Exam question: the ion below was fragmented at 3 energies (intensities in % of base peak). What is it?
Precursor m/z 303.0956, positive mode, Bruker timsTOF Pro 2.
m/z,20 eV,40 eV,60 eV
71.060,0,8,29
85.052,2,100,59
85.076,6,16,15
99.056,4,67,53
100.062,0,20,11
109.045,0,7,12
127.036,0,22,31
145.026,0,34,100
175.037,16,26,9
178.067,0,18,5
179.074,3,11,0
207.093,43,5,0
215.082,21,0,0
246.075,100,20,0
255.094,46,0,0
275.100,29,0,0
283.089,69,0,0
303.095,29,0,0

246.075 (C11H11F3NO2+) dominates at low energy and 145.026 (C7H4F3+) at high energy.
Adduct	[M+H]+
Formula	C13H13F3N2O3
Smiles	c1ccc(OCC(=O)N2CCNC(=O)C2)cc1C(F)(F)F
Name	4-{2-[3-(trifluoromethyl)phenoxy]acetyl}piperazin-2-one
